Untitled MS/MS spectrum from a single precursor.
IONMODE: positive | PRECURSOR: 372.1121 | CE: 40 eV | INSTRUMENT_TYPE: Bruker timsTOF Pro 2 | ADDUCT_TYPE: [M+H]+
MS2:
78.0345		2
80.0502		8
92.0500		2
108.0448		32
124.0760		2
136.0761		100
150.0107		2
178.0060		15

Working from [M+H]+: M = 372.1121 - 1.0073 = 371.1048 Da.
Mass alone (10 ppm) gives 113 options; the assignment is C19H18ClN3O3, error +3.1 ppm, RDBE 12.
Reading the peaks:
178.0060 C9H5ClNO+, loss of C10H14N2O2
136.0761 C8H10NO+, loss of C11H9ClN2O2
108.0448 C6H6NO+, loss of C13H13ClN2O2
80.0502 C5H6N+, loss of C14H13ClN2O3
Q: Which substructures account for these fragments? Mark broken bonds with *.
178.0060 *c1onc(-c2ccccc2Cl)c1*
136.0761 *Cc1cccn(CC)c1=O
In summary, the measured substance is CCn1cccc(CNC(=O)c2c(-c3ccccc3Cl)noc2C)c1=O, of composition C19H18ClN3O3.
